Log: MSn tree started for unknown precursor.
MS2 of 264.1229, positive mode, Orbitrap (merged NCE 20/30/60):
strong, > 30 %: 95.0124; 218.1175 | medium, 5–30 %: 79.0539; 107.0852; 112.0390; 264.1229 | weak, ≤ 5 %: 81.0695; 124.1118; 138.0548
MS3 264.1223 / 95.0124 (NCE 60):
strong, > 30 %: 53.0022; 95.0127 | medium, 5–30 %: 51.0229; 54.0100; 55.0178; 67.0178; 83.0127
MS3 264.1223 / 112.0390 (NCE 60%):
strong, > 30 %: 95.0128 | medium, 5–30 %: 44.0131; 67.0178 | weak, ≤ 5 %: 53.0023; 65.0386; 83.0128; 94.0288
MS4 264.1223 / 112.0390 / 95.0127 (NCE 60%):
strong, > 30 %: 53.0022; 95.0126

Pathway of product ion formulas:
C14H18NO4+, minus C9H15NO2 gives C5H3O2+
C14H18NO4+, minus C9H12O2 gives C5H6NO2+, minus H3N gives C5H3O2+
Q: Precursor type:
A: [M+H]+
Q: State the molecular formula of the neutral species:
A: C14H17NO4
Q: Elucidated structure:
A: O=C(O)C1CC2CCCCC2N1C(=O)c1ccco1
